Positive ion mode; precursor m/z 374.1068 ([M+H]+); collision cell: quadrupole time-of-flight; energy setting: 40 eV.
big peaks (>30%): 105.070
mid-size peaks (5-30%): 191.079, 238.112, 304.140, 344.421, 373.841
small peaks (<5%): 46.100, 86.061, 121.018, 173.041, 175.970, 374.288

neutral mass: 373.0984
formula: C19H19NO5S
groups: carboxylic acid; sulfonamide; benzene ring; pyrrolidine
smiles: O=C(O)c1cccc(CS(=O)(=O)N2CCC3(C2)OCc2ccccc23)c1
